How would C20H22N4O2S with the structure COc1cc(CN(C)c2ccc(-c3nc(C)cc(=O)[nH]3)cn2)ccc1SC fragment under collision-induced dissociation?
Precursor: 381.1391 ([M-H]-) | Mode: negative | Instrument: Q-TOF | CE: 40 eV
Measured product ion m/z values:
5-30%: 137.007, 185.060, 215.093, 333.137
>30%: 199.063, 213.078, 214.086, 229.110
Collision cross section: 203.8
